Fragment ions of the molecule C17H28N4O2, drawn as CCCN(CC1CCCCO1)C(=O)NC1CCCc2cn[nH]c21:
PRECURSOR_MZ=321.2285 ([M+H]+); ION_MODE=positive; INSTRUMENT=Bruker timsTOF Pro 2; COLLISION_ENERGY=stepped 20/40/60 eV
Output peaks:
321.229 149
201.160 204
184.134 209
158.154 999
121.076 252
97.065 79
94.066 36
81.070 72
CCS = 178.5
